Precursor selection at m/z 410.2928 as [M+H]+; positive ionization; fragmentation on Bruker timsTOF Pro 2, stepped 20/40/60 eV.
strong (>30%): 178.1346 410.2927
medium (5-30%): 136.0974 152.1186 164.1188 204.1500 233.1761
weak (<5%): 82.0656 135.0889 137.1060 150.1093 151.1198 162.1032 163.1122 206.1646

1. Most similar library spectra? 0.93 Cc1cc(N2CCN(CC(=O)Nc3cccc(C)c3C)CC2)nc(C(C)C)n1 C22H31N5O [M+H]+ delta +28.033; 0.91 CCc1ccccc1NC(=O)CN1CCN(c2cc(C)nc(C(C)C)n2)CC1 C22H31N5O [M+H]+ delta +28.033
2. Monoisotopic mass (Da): 409.2842
3. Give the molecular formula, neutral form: C24H35N5O
4. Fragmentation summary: 206.1646 C12H20N3+; 152.1186 C8H14N3+; 137.1060 C8H13N2+; 136.0974 C8H12N2+; 135.0889 C8H11N2+
5. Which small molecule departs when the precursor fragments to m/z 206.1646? C12H16N2O
6. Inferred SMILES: Cc1cc(N2CCN(CC(=O)Nc3c(C)cccc3C(C)C)CC2)nc(C(C)C)n1
